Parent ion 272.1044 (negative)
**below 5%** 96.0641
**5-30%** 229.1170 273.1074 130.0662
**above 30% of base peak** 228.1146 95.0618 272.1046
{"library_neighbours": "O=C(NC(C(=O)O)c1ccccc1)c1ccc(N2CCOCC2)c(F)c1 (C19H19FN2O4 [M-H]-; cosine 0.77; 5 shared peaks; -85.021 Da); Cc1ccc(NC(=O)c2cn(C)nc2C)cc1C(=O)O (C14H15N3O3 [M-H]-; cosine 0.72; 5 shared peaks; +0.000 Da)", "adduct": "[M-H]-", "neutral_mass": "273.1113", "candidate_formulas": "C14H15N3O3 (+1.2 ppm), C7H21ClN5O2P (-1.7 ppm), C8H21Cl2N5O (-2.3 ppm), C8H16N7O2P (+5.0 ppm); 25 CHNOPSFCl formulas within 10 ppm", "formula": "C14H15N3O3", "fragments": "228.1146 C13H14N3O-; 95.0618 C5H7N2-", "neutral_losses": "CO2 (carbon dioxide) to 228.1146", "smiles": "CCc1cc(C(=O)Nc2ccc(C)c(C(=O)O)c2)n[nH]1", "instrument": "Bruker timsTOF Pro 2", "collision_energy": "20 eV", "ccs": "168.4"}
